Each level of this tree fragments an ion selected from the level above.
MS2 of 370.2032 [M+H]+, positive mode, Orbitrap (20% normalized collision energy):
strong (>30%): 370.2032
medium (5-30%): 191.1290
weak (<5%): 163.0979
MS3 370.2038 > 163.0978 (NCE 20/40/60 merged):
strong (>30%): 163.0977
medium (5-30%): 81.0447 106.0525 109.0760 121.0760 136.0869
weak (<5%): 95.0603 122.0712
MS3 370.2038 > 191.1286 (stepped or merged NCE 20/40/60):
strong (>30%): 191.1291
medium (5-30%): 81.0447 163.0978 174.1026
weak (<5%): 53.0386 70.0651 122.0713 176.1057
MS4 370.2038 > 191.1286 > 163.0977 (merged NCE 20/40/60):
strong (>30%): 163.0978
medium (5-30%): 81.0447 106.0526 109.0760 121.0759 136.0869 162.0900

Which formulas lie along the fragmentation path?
C20H25FN5O+ -(C12H14FNO)-> C8H11N4+
C20H25FN5O+ -(C10H10FNO)-> C10H15N4+ -(C2H4)-> C8H11N4+
Q: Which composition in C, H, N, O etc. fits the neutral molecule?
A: C20H24FN5O
Q: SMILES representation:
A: Cc1nc(C(=O)N2CCCc3cc(F)ccc32)nc(N2CCC(N)C2)c1C
